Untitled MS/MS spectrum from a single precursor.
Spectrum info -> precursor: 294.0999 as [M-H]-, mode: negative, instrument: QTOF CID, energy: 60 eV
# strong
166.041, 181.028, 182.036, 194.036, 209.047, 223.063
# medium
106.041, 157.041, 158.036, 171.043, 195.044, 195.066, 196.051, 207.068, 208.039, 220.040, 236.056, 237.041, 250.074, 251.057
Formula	C15H13N5O2
Name	1-methyl-5-({3-methyl-[1,2]oxazolo[5,4-d]pyrimidin-4-yl}amino)-2,3-dihydro-1H-indol-2-one
Smiles	Cc1noc2ncnc(Nc3ccc4c(c3)CC(=O)N4C)c12
